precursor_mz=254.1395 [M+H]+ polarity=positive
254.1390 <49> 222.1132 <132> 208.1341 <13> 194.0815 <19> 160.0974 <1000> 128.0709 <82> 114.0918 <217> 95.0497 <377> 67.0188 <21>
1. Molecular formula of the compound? C13H19NO4
2. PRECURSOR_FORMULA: C13H20NO4+
3. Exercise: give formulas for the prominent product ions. 160.0974 C7H14NO3+, 114.0918 C6H12NO+, 95.0497 C6H7O+
4. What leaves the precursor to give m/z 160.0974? C6H6O
5. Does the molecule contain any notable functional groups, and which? carboxylic acid, amide, methoxy, pyrrolidine
6. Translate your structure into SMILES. COCC1(C(=O)O)CCCN1C(=O)C=C1CCC1
7. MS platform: Bruker timsTOF Pro 2
8. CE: 20 eV
9. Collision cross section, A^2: 156.6
